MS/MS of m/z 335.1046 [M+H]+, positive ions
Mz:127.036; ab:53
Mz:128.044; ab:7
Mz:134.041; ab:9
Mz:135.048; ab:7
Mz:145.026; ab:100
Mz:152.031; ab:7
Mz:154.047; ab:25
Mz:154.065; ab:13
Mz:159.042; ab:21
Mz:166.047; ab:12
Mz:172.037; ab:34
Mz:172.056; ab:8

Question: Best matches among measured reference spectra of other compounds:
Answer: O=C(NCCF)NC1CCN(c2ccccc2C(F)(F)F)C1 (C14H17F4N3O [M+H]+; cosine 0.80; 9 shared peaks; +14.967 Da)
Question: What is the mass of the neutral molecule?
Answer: 334.0963
Question: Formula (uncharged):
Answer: C14H17F3N2O2S
Question: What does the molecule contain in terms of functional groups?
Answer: aniline nitrogen; sulfonamide; benzene ring; pyrrolidine; trifluoromethyl
Question: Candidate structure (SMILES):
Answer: O=S(=O)(NC1CCN(c2ccccc2C(F)(F)F)C1)C1CC1
Question: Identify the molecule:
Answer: N-{1-[2-(trifluoromethyl)phenyl]pyrrolidin-3-yl}cyclopropanesulfonamide
Question: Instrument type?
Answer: Bruker timsTOF Pro 2
Question: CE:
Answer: 60 eV
Question: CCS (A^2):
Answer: 166.1
